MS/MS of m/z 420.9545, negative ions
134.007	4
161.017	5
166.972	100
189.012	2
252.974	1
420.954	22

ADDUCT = [M-H]-
FORMULA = C17H11ClN2O3S3
FRAGMENTS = 166.972 C8H4ClS-, 161.017 C8H5N2S-, 134.007 C7H4NS-
SMILES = CS(=O)(=O)c1ccc2nc(NC(=O)c3sc4ccccc4c3Cl)sc2c1
INSTRUMENT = Orbitrap ID-X, MSn scans merged into one pseudo-MS2
COLLISION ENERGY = merged NCE 20/40/45/60
